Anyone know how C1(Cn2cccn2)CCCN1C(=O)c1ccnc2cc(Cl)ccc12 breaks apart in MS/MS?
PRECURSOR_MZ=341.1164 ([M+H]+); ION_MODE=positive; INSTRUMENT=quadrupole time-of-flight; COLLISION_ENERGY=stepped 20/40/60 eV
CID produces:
mz,intensity
341.1172,34
273.0796,93
190.0061,45
162.0110,100
127.0419,13
CCS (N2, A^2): 182.0
